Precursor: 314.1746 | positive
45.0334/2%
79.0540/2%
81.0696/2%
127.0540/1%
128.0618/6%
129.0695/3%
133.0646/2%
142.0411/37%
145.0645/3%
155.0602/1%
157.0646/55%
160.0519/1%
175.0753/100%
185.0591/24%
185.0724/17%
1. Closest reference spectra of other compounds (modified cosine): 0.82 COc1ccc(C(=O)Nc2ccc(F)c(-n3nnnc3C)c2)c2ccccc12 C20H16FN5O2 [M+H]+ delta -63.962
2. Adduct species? [M+H]+
3. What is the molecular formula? C19H23NO3
4. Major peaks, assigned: 185.0591 C12H9O2+, 157.0646 C11H9O+, 142.0411 C10H6O+
5. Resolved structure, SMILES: C1CC(COC)CCN1C(=O)c1ccc2ccc(OC)cc2c1
6. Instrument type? Orbitrap ID-X
7. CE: NCE 60
